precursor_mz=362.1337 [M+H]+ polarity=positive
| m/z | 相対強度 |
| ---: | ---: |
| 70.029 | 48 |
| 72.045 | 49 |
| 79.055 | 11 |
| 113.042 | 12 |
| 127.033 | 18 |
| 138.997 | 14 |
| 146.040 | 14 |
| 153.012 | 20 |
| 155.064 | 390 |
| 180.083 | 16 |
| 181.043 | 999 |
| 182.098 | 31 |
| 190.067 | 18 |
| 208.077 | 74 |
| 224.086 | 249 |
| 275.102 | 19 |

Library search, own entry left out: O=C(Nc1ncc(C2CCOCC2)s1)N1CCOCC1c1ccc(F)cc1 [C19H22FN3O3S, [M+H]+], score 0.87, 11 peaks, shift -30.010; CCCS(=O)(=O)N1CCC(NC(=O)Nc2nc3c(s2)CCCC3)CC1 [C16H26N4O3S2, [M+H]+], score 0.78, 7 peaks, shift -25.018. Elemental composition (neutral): C18H20FN3O2S. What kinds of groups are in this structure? urea, benzene ring, morpholine, thiazole, aryl fluoride. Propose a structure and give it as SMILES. O=C(Nc1nc2c(s1)CCCC2)N1CCOCC1c1ccc(F)cc1. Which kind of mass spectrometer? Bruker timsTOF Pro 2. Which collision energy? 40 eV. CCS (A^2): 184.2.
